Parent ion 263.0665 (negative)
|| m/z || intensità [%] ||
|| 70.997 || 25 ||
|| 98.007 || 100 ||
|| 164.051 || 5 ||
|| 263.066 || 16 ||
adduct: [M-H]-
formula: C13H13FN2OS
precursor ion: C13H12FN2OS-
fragments: 164.051 C9H7FNO-, 98.007 C4H4NS-
rdbe: 8
smiles: Cc1ncsc1C(=O)NC(C)c1ccc(F)cc1
instrument: Bruker timsTOF Pro 2
collision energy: 20 eV
